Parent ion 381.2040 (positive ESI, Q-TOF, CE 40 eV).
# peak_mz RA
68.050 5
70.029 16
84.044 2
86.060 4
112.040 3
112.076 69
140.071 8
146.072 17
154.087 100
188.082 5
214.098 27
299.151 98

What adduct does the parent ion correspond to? [M+H]+. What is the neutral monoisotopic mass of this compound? 380.1961. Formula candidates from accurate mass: C20H24N6O2 (+1.7 ppm), C12H28N8O4S (+3.4 ppm), C19H34ClFO2S (+4.0 ppm), C28H25F (+7.1 ppm); 63 CHNOPSFCl formulas within 10 ppm. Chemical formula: C20H24N6O2. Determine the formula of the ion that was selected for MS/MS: C20H25N6O2+. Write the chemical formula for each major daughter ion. 299.151 C16H19N4O2+, 154.087 C8H12NO2+, 112.076 C6H10NO+. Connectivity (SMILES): Cc1nccn1CCCC(=O)N1CCOCC1c1ncnn1-c1ccccc1.
